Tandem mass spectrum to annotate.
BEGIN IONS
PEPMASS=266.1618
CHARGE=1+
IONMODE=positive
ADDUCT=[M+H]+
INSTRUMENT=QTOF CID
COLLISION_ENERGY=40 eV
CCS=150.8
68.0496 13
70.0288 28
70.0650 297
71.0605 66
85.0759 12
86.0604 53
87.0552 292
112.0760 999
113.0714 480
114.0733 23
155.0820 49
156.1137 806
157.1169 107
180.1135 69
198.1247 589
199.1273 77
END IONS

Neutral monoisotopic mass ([M+H]+): 266.1618 - 1.0073 = 265.1545 Da
Of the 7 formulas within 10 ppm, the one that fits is C12H19N5O2 (+2.4 ppm, RDBE 6).
Explained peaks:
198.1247 C9H16N3O2+, loss of C3H4N2
156.1137 C7H14N3O+, loss of C5H6N2O
113.0714 C5H9N2O+, loss of C7H11N3O
112.0760 C6H10NO+, loss of C6H10N4O
70.0650 C4H8N+, loss of C8H12N4O2
Assign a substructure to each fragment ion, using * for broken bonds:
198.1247 *CCNC(=O)N1CCN(C(C)=O)CC1
156.1137 *CCNC(=O)N1CCN(*)CC1
112.0760 *CCN(CC*)C(C)=O
Answer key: 4-acetyl-N-[2-(1H-imidazol-1-yl)ethyl]piperazine-1-carboxamide (C12H19N5O2); SMILES c1nccn1CCNC(=O)N1CCN(C(C)=O)CC1
